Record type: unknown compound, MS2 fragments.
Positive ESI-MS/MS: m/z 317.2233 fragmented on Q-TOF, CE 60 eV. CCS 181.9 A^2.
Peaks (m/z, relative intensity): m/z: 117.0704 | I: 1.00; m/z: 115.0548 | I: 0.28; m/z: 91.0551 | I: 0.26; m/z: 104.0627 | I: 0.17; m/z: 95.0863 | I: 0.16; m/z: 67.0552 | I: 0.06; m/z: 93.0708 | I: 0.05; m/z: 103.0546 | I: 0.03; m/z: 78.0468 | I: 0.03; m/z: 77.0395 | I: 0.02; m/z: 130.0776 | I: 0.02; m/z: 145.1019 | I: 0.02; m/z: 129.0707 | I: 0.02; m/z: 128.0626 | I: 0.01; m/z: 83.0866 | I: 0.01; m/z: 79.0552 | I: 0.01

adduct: [M+H]+
precursor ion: C19H29N2O2+
formula: C19H28N2O2
rdbe: 7
groups: urea; benzene ring
smiles: c1cc(C2CCC2)ccc1CNC(=O)NCC1CCOC(C)C1
